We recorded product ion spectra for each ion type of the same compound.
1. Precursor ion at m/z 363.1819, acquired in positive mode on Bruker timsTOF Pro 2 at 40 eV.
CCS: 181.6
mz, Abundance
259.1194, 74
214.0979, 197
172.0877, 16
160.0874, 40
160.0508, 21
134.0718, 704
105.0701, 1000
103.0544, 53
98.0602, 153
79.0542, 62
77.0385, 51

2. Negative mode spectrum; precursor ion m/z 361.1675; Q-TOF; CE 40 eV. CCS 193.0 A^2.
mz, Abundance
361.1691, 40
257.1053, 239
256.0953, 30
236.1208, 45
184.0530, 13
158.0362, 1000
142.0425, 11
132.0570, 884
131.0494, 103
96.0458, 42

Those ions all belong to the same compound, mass 362.1746 from 363.1819 as [M+H]+, 362.1748 from 361.1675 as [M-H]-.
- Elemental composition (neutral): C21H22N4O2
- Give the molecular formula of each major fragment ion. from the [M-H]- precursor, 257.1053 C13H13N4O2-, 236.1208 C15H14N3-, 158.0362 C8H4N3O-, 132.0570 C7H6N3-, 96.0458 C5H6NO-
- SMILES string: CC(c1ccccc1)n1c(NC(=O)C2CCCC(=O)N2)nc2ccccc21
